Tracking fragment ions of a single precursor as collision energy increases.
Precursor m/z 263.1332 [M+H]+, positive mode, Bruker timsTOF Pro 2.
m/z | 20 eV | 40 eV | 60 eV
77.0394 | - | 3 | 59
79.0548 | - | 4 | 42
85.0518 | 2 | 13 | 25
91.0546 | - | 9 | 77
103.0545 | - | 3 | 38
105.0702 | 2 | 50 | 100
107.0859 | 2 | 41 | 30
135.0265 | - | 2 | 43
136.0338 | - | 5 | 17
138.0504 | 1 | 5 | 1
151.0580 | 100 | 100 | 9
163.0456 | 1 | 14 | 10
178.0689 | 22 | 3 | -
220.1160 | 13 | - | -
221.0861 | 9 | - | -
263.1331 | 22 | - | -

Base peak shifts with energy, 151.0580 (C9H11S+) first, then 105.0702 (C8H9+) at the top of the ramp.
Question: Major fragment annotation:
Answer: 151.0580 C9H11S+, 136.0338 C8H8S+, 135.0265 C8H7S+, 107.0859 C8H11+, 105.0702 C8H9+, 103.0545 C8H7+, 91.0546 C7H7+, 85.0518 C2H5N4+
Question: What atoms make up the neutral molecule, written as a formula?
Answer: C13H18N4S
Question: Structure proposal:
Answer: CCCn1nnnc1CSc1cc(C)ccc1C
